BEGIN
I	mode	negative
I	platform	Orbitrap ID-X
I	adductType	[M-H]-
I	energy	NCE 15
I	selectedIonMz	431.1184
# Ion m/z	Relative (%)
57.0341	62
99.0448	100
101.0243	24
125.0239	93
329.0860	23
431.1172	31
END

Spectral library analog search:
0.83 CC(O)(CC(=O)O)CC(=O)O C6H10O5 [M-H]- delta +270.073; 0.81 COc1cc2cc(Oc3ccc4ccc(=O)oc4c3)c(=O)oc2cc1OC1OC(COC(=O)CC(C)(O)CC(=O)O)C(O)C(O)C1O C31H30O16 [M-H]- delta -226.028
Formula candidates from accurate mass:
C18H24O12 (-2.5 ppm), C28H17FN2O2 (-4.0 ppm), C17H31Cl2FN2OS2 (+4.1 ppm); 119 CHNOPSFCl formulas within 5 ppm
So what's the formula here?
C18H24O12
Elemental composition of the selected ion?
C18H23O12-
Which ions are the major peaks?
329.0860 C14H17O9-, 125.0239 C6H5O3-, 101.0243 C4H5O3-, 99.0448 C5H7O2-, 57.0341 C3H5O-
In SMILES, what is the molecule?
C1(COC(=O)CC(C)(O)CC(=O)O)OC(Oc2c(C)occc2=O)C(O)C(O)C1O
Annotated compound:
Licoagroside B
